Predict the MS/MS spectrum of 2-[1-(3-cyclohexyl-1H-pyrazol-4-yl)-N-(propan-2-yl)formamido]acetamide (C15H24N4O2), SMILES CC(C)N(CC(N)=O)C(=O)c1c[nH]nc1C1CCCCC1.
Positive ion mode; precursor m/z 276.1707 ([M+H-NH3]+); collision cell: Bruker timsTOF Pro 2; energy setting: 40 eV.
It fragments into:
81.0449 : 7 <C4H5N2+>; 107.0608 : 3 <C6H7N2+>; 109.0400 : 7 <C5H5N2O+>; 119.0608 : 6 <C7H7N2+>; 131.0609 : 12 <C8H7N2+>; 132.0814 : 8 <C9H10N+>; 133.0766 : 5 <C8H9N2+>; 135.0559 : 4 <C7H7N2O+>; 142.0655 : 4; 149.1079 : 7 <C9H13N2+>; 159.0922 : 58 <C10H11N2+>; 177.1030 : 100 <C10H13N2O+>
Ion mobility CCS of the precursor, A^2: 166.4
